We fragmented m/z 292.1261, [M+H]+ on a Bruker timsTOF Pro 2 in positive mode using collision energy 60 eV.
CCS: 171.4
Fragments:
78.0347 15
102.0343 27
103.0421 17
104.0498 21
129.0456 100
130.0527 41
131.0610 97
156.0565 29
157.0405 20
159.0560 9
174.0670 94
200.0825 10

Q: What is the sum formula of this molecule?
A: C15H15F2N3O
Q: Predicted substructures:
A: amide, pyridine
Q: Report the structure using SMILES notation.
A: O=C(NC1CCC(F)(F)CC1)c1ccnc2ccncc12
